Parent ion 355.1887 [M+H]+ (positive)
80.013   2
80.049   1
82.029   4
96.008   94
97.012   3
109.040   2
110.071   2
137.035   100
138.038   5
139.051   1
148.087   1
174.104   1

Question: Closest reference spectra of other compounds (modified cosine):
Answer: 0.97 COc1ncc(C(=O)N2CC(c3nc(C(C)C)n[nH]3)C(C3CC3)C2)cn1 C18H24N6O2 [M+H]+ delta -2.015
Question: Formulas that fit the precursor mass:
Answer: C13H25F3N6S (+0.2 ppm), C18H22N6O2 (+2.8 ppm), C13H22F4N6O (+6.5 ppm), C20H31ClOS (+8.5 ppm); 51 CHNOPSFCl formulas within 10 ppm
Question: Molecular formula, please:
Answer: C18H22N6O2
Question: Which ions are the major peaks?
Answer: 137.035 C6H5N2O2+
Question: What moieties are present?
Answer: amide; methoxy; pyrrolidine; pyrimidine
Question: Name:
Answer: 5-[(3R,4R)-3-cyclopropyl-4-(3-cyclopropyl-1H-1,2,4-triazol-5-yl)pyrrolidine-1-carbonyl]-2-methoxypyrimidine
Question: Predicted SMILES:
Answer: COc1ncc(C(=O)N2CC(c3nc(C4CC4)n[nH]3)C(C3CC3)C2)cn1
Question: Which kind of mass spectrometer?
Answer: Bruker timsTOF Pro 2
Question: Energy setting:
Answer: 60 eV
Question: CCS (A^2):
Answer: 188.4
